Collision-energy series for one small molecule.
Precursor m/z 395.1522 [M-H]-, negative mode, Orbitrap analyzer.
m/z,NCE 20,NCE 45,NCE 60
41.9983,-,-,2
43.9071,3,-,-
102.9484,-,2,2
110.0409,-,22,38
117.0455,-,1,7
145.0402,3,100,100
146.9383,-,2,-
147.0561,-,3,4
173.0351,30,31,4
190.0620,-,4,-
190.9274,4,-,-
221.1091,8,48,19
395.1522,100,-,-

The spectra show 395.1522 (C21H20FN4O3-) as the strongest signal at low energy, with 145.0402 (C8H5N2O-) taking its place at high energy.
fragments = 221.1091 C12H14FN2O-; 173.0351 C9H5N2O2-; 145.0402 C8H5N2O-; 110.0409 C6H5FN-
formula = C21H21FN4O3
smiles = [nH]1c(=O)n(CC(=O)N2CCC(C(=O)Nc3cccc(F)c3)CC2)c2ccccc12
